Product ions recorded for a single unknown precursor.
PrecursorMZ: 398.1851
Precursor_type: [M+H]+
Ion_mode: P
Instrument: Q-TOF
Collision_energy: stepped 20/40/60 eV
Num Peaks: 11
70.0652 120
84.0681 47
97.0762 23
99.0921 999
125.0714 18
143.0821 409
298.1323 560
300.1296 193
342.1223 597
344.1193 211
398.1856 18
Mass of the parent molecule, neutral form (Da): 397.1768. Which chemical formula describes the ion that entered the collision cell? C19H29ClN3O4+. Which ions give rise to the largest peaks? 342.1223 C15H21ClN3O4+; 298.1323 C14H21ClN3O2+; 99.0921 C5H11N2+. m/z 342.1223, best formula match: C15H21ClN3O4+. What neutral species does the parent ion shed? C4H8 (butene) to 342.1223; C5H8O2 (C5H8O2 (Boc group as isobutene + CO2)) to 298.1323. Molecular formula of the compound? C19H28ClN3O4. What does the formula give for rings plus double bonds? 7. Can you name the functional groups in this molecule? amide; tertiary amine; carbamate; benzene ring; piperazine; aryl chloride. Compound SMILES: CC(C)(C)OC(=O)N1CCN(CC(=O)NCCOc2ccc(Cl)cc2)CC1.
